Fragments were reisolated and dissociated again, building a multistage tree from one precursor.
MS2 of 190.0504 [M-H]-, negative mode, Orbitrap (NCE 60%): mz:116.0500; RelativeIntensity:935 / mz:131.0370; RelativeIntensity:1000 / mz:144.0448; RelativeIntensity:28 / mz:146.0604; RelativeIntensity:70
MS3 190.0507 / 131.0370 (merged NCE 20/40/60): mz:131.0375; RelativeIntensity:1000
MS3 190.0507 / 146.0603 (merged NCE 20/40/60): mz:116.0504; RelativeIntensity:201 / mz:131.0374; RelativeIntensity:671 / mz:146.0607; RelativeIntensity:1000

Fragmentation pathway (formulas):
C10H8NO3-, minus C2H3O2 gives C8H5NO-
C10H8NO3-, minus CO2 gives C9H8NO-
{"formula": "C10H9NO3", "smiles": "O=C(O)CN1C(=O)Cc2ccccc21", "name": "2-(2-oxo-2,3-dihydro-1H-indol-1-yl)acetic acid"}
